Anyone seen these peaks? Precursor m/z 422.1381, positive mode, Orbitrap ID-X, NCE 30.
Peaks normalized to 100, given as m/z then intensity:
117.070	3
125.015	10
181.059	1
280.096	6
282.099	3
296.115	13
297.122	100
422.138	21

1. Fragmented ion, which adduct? [M+H]+
2. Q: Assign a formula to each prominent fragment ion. 297.122 C15H15N5O2+, 296.115 C15H14N5O2+, 125.015 C7H6Cl+
3. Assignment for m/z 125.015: C7H6Cl+
4. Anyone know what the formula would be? C22H20ClN5O2
5. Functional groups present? benzene ring, imidazole, pyrimidine, aryl chloride
6. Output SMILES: Cn1c(=O)[nH]c(=O)c2c1nc(N1CCc3ccccc3C1)n2Cc1ccccc1Cl
